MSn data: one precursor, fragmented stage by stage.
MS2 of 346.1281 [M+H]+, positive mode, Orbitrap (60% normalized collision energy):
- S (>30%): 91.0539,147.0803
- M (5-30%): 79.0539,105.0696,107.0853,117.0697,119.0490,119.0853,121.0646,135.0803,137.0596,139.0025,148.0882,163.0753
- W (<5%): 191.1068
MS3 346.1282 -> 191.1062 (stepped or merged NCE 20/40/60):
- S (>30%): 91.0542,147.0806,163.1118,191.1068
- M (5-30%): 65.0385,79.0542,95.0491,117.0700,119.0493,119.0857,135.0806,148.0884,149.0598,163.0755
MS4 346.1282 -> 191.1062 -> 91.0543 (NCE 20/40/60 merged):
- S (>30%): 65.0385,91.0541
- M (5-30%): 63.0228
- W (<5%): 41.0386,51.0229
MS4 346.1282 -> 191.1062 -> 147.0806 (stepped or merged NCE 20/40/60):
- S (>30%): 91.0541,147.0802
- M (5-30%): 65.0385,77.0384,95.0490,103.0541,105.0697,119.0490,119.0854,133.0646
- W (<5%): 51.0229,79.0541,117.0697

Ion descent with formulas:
C18H20NO6+ -(C6H5NO4)-> C12H15O2+ -(C5H8O2)-> C7H7+
C18H20NO6+ -(C6H5NO4)-> C12H15O2+ -(C2H4O)-> C10H11O+
FORMULA: C18H19NO6
SMILES: o1c(C(=O)O)ccc1C(=O)NCc1cc2c(cc1OCC)CC(C)O2
